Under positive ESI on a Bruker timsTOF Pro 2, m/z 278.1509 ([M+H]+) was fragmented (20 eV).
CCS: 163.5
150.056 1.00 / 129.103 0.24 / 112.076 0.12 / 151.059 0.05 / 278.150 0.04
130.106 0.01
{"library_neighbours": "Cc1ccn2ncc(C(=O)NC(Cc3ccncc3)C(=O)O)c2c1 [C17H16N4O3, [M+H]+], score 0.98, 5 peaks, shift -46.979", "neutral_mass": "277.1426", "formula": "C14H19N3O3", "smiles": "COc1ccc(CC(=O)NCCN2CCCC2=O)nc1", "name": "2-(5-methoxypyridin-2-yl)-N-[2-(2-oxopyrrolidin-1-yl)ethyl]acetamide"}
